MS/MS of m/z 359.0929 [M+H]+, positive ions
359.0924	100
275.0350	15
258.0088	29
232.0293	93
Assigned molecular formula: C16H20Cl2N2O3
Ion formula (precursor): C16H21Cl2N2O3+
Does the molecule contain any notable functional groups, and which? urea, benzene ring, morpholine, aryl chloride
Translate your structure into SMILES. O=C(NC1CCOCC1)N1CCOC(c2ccc(Cl)c(Cl)c2)C1
Which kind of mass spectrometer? Bruker timsTOF Pro 2
Collision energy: 20 eV
Collision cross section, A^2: 182.5
